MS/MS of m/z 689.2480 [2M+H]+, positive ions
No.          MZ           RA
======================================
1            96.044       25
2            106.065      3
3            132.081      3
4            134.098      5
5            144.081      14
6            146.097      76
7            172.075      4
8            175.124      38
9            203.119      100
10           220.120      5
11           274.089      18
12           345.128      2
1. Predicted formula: C18H20N2O3S
2. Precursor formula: C36H41N4O6S2+
3. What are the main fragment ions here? 203.119 C12H15N2O+; 175.124 C11H15N2+; 146.097 C10H12N+
4. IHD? 10
5. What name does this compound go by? 3-({3-[(benzenesulfonyl)methyl]phenyl}amino)-1-methylpyrrolidin-2-one
6. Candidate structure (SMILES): CN1CCC(Nc2cccc(CS(=O)(=O)c3ccccc3)c2)C1=O
7. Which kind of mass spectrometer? Bruker timsTOF Pro 2
8. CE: 60 eV
9. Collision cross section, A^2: 255.0
